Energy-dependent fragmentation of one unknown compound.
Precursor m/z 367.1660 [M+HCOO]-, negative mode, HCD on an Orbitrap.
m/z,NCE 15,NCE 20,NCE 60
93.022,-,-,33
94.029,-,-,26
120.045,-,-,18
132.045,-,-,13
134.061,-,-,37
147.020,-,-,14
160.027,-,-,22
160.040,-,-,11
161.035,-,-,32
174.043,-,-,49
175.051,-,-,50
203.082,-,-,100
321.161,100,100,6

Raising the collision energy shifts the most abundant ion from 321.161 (C20H21N2O2-) to 203.082 (C11H11N2O2-).
- Assign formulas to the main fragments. 321.161 C20H21N2O2-, 203.082 C11H11N2O2-, 175.051 C9H7N2O2-, 174.043 C9H6N2O2-, 161.035 C8H5N2O2-, 160.040 C9H6NO2-, 160.027 C8H4N2O2-, 147.020 C7H3N2O2-
- What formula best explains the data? C20H22N2O2
- Tentative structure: O=C(c1cncc(O)c1)N(C1CC1)C1CC(c2ccccc2C)C1
